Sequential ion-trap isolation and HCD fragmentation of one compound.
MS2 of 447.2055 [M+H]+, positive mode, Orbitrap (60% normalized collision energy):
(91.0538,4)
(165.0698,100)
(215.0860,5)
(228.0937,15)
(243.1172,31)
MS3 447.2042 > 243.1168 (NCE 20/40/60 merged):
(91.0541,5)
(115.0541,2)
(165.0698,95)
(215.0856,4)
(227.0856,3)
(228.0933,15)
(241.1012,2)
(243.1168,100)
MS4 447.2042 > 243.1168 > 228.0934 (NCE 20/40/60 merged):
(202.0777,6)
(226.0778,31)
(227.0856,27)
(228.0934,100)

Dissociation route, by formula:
C28H26F3N2+ -(C9H11F3N2)-> C19H15+ -(CH3)-> C18H12+
Which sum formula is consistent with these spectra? C28H25F3N2. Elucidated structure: c1ccc(C(c2ccccc2)(c2ccccc2)n2cc(CC3(C(F)(F)F)CC3)nc2C)cc1.
